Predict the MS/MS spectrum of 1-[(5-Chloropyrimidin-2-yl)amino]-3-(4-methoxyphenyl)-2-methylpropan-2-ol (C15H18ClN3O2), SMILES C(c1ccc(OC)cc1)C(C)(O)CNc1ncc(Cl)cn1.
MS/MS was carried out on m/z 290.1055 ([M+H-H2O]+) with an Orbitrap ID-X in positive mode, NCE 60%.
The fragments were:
- tall (>30%): 121.064 [C8H9O+] / 142.016 [C5H5ClN3+]
- medium (5-30%): 91.054 [C7H7+]
- short (<5%): 88.075 [C4H10NO+] / 95.049 [C6H7O+] / 107.048 [C5H5N3+] / 115.005 [C4H4ClN2+] / 131.000 / 161.096 [C11H13O+] / 182.048 [C8H9ClN3+]
